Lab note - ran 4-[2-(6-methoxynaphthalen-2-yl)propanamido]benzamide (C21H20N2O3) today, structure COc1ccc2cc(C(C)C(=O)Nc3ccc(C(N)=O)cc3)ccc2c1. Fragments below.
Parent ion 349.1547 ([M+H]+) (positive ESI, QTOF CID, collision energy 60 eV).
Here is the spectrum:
mass/charge Relative
77.039 10
92.050 23
94.066 15
115.055 14
120.045 41
128.063 8
129.070 10
141.070 34
142.078 33
152.063 35
153.070 68
154.078 49
155.050 9
169.065 38
170.073 100
185.096 27
Collision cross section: 198.9
